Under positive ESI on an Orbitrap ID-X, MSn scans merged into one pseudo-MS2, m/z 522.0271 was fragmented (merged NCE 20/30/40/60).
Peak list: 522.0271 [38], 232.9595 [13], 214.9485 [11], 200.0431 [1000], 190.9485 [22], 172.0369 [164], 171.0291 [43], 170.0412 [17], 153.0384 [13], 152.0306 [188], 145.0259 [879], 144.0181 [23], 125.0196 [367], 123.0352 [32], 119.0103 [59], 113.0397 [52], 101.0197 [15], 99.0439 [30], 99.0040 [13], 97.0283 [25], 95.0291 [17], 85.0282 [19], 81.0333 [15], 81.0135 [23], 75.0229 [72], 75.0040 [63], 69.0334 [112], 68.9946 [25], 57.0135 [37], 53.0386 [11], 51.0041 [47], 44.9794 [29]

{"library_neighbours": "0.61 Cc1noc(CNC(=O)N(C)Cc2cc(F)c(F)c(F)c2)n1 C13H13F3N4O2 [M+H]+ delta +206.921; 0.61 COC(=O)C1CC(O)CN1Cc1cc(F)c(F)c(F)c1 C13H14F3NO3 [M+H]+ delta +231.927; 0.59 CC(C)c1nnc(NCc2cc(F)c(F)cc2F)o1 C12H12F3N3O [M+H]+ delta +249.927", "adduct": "[M+H]+", "formula": "C20H16Cl2F3N3O4S", "precursor_ion": "C20H17Cl2F3N3O4S+", "smiles": "OCC1OC(Sc2ccc(Cl)c(Cl)c2)C(O)C(n2cc(-c3cc(F)c(F)c(F)c3)nn2)C1O"}
